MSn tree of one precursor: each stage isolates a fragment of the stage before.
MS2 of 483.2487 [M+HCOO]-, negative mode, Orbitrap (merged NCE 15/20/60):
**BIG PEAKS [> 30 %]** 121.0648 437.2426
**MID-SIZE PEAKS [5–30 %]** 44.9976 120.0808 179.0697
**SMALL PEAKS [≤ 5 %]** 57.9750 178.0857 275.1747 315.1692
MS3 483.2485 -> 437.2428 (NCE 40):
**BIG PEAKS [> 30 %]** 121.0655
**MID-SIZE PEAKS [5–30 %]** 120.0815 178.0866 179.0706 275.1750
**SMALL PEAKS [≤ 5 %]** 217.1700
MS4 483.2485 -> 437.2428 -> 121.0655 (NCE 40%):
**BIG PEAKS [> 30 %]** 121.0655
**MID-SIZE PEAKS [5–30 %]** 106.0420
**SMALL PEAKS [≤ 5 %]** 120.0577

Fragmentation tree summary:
C27H35N2O6- -(CH2O2)-> C26H33N2O4- -(C18H24N2O3)-> C8H9O-
{"formula": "C26H34N2O4", "smiles": "Cc1ccc(C)c(OCC(=O)NC2CCCCC2NC(=O)COc2cc(C)ccc2C)c1"}
